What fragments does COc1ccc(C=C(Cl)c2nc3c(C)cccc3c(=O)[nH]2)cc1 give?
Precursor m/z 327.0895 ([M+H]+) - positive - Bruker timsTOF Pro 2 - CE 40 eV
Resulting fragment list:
105.0571 (5)  134.0593 (6)  159.0557 (23) [C9H7N2O+]  248.0952 (61) [C16H12N2O+]  263.0844 (9)  275.0943 (9)  276.0898 (68) [C17H12N2O2+]  277.0976 (97) [C17H13N2O2+]  291.1132 (100) [C18H15N2O2+]  311.0576 (92) [C17H12ClN2O2+]  327.0899 (70) [C18H16ClN2O2+]
CCS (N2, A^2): 174.5
